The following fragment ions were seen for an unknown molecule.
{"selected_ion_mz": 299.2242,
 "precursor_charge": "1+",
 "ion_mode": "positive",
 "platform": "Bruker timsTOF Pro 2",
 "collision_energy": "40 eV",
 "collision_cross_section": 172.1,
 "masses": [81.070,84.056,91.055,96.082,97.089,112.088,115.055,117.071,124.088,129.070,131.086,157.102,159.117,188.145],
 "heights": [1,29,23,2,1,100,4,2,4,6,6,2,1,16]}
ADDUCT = [M+H]+
FORMULA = C18H26N4
SMILES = c1ccccc1CC1CCCC1NCc1nnc(C)n1CC
